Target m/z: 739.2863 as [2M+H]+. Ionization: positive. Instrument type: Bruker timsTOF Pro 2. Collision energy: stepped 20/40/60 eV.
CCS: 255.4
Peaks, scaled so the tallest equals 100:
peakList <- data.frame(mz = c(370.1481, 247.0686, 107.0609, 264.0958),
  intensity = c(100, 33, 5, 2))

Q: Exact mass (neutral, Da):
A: 369.1401
Q: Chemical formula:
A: C19H17F2N5O
Q: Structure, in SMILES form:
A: O=C(c1nn(-c2ccc(F)c(F)c2)c2c1CCC2)N1CCc2[nH]ncc2C1
